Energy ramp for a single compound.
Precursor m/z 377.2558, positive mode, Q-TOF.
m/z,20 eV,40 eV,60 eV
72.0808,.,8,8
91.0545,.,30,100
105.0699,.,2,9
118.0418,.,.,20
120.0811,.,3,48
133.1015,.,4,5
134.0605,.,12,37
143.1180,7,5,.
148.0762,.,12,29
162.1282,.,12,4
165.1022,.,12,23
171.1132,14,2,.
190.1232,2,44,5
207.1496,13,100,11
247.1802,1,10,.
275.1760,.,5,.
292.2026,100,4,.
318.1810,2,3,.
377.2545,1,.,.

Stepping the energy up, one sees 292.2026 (C16H26N3O2+) lose its lead to 91.0545 (C7H7+).
{"adduct": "[M+H]+", "fragments": "292.2026 C16H26N3O2+; 247.1802 C15H23N2O+; 207.1496 C12H19N2O+; 190.1232 C12H16NO+; 171.1132 C8H15N2O2+; 165.1022 C9H13N2O+; 162.1282 C11H16N+; 148.0762 C9H10NO+", "formula": "C20H32N4O3", "smiles": "CCCNC(=O)NC(C)(C)C(=O)NCc1ccc(C(=O)N(C)C(C)C)cc1", "name": "N-methyl-4-({2-methyl-2-[(propylcarbamoyl)amino]propanamido}methyl)-N-(propan-2-yl)benzamide"}
